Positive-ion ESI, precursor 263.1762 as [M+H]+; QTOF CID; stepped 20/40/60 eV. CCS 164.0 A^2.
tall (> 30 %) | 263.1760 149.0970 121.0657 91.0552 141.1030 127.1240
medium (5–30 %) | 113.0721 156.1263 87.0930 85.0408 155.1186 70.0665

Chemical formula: C15H22N2O2. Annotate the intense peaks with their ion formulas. 149.0970 C10H13O+, 141.1030 C7H13N2O+, 127.1240 C7H15N2+, 121.0657 C8H9O+, 91.0552 C7H7+. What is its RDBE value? 6. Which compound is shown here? 1-(3-aminopyrrolidin-1-yl)-2-(3-methylphenoxy)butan-1-one. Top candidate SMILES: c1cc(C)cc(OC(CC)C(=O)N2CCC(N)C2)c1.
